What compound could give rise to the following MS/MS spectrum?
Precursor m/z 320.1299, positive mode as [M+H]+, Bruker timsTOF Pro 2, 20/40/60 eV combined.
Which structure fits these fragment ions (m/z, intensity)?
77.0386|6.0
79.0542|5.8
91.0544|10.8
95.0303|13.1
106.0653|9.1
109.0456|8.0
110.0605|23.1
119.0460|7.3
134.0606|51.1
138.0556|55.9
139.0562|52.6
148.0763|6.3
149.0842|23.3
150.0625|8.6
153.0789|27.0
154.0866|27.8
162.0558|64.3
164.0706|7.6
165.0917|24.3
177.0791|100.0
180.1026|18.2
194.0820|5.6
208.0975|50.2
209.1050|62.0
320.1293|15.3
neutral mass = 319.1220
precursor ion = C17H19FNO4+
fragments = 209.1050 C11H15NO3+, 154.0866 C8H12NO2+, 153.0789 C8H11NO2+, 139.0562 C8H8FO+, 134.0606 C8H8NO+, 110.0605 C6H8NO+, 95.0303 C6H4F+, 91.0544 C7H7+
diagnostic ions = 109.0456 = fluorobenzyl
formula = C17H18FNO4
rdbe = 9
groups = amide, methoxy, benzene ring, aryl fluoride
smiles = COc1ccc(NC(=O)C(C)Oc2ccc(F)cc2)cc1OC
name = N-(3,4-dimethoxyphenyl)-2-(4-fluorophenoxy)propanamide
